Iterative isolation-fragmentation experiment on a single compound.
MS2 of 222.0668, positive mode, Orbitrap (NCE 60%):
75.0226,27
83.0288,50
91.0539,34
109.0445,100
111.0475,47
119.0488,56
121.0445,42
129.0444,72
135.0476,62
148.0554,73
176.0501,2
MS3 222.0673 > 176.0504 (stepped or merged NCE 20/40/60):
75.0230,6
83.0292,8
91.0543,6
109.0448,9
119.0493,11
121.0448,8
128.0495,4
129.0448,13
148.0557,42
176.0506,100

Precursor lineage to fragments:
C10H9FN3O2+ -(H2N2O)-> C10H7FNO+
- Ion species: [M+H]+
- Which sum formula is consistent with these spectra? C10H8FN3O2
- SMILES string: Cc1cc(F)cc(-n2cc(C(=O)O)nn2)c1
